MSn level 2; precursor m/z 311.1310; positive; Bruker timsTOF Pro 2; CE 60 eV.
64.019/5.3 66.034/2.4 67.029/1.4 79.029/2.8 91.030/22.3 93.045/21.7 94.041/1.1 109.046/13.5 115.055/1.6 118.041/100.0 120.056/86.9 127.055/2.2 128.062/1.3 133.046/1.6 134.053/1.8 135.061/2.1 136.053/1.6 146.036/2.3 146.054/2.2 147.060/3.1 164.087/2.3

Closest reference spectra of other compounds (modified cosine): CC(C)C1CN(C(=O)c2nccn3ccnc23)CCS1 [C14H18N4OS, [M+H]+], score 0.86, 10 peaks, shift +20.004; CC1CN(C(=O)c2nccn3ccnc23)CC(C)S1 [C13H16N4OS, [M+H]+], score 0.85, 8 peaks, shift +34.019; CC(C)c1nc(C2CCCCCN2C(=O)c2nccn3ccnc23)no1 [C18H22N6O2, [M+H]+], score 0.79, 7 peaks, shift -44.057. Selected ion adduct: [M+H]+. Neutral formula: C17H15FN4O. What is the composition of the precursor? C17H16FN4O+. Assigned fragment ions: 147.060 C10H8F+, 109.046 C7H6F+, 64.019 C4H2N+. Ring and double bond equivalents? 12. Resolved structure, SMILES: O=C(c1nccn2ccnc12)N1CCC(c2ccccc2F)C1.
